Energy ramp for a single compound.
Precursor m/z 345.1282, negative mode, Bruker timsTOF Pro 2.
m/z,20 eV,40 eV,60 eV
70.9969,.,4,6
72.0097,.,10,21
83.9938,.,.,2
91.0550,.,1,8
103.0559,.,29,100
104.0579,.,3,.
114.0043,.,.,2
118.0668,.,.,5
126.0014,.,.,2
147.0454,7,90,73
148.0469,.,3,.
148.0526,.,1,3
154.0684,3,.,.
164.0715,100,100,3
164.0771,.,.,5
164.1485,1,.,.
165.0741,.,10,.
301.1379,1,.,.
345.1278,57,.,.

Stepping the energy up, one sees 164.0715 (C9H10NO2-) lose its lead to 103.0559 (C8H7-).
Q: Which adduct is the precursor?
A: [M-H]-
Q: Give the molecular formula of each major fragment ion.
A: 164.0715 C9H10NO2-; 147.0454 C9H7O2-; 103.0559 C8H7-; 72.0097 C2H2NO2-
Q: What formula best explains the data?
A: C18H22N2O3S
Q: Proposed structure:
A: CC(C)(C)c1nc(CC(=O)NC(Cc2ccccc2)C(=O)O)cs1
